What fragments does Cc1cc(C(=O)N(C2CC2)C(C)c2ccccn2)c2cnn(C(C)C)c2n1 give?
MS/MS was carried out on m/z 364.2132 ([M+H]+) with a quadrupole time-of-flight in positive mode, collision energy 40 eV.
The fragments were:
(78.034 m/z, 58) C5H4N+; (106.066 m/z, 674) C7H8N+; (132.056 m/z, 93) C7H6N3+; (134.072 m/z, 104) C7H8N3+
(174.104 m/z, 999) C10H12N3+; (189.114 m/z, 53) C10H13N4+; (202.099 m/z, 427) C11H12N3O+; (217.109 m/z, 103) C11H13N4O+
Ion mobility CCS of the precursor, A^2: 194.6
